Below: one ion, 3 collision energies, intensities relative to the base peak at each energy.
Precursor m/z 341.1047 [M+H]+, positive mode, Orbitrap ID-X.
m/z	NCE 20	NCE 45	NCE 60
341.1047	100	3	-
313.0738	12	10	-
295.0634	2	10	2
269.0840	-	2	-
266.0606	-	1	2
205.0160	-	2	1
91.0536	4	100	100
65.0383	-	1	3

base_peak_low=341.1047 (C19H18ClN2O2+); base_peak_high=91.0536 (C7H7+)
FRAGMENTS	313.0738 C17H14ClN2O2+; 91.0536 C7H7+
FORMULA	C19H17ClN2O2
SMILES	CCOC(=O)c1cnc2c(Cl)cccc2c1NCc1ccccc1
